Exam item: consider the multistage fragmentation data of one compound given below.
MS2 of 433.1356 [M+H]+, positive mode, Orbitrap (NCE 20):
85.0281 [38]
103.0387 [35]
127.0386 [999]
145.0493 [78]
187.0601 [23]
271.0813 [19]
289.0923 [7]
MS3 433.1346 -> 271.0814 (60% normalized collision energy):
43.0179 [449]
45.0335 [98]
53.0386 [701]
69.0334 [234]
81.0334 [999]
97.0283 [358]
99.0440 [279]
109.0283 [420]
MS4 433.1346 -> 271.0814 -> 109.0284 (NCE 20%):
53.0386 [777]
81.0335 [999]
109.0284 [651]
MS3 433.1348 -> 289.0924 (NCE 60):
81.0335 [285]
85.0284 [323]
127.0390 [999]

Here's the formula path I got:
C18H25O12+ -(C6H10O5)-> C12H15O7+ -(C6H10O5)-> C6H5O2+
C18H25O12+ -(C6H8O4)-> C12H17O8+
FORMULA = C18H24O12
SMILES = Cc1occc(=O)c1OC1OC(COC(=O)CC(C)(O)CC(=O)O)C(O)C(O)C1O
NAME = Licoagroside B
MAIN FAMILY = Fabaceae
